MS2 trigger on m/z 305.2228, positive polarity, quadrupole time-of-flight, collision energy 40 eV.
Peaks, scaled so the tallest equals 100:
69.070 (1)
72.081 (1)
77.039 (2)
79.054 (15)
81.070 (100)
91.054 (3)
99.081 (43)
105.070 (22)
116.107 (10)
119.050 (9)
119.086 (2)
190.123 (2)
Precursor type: [M+H]+. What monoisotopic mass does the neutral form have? 304.2151. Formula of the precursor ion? C18H29N2O2+. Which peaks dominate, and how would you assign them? 116.107 C6H14NO+, 99.081 C6H11O+, 91.054 C7H7+, 81.070 C6H9+, 79.054 C6H7+. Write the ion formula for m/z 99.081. C6H11O+. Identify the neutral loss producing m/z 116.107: C12H15NO. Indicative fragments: 77.039 = phenyl. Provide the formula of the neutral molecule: C18H28N2O2. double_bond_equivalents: 6. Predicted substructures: urea; benzene ring. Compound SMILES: Cc1ccccc1C(C)(C)CNC(=O)NC1CCCOCC1. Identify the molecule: 3-[2-methyl-2-(2-methylphenyl)propyl]-1-(oxepan-4-yl)urea.
